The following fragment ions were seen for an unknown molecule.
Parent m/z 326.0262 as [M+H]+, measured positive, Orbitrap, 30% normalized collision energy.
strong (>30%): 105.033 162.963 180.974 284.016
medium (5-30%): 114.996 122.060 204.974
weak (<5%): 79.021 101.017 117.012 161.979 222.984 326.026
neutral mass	325.0191
precursor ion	C12H12N3O4S2+
fragments	284.016 C10H10N3O3S2+, 204.974 C5H5N2O3S2+, 162.963 C3H3N2O2S2+, 122.060 C7H8NO+, 105.033 C7H5O+
neutral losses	C2H2O (ketene) to 284.016
diagnostic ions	105.033 = benzoyl
formula	C12H11N3O4S2
rdbe	9
groups	amide, sulfonamide, benzene ring, thiazole
smiles	CC(=O)Nc1ncc(S(=O)(=O)NC(=O)c2ccccc2)s1
